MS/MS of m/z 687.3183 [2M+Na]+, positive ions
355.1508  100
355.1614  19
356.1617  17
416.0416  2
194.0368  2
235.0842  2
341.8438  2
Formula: C17H21FN4O2
Groups: amide; methoxy; benzene ring; aryl fluoride
Smiles: COC(C)(C(=O)N1CC(n2nc(C)nc2C)C1)c1ccccc1F
Instrument: Bruker timsTOF Pro 2
Collision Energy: 20/40/60 eV combined
Ccs: 270.2
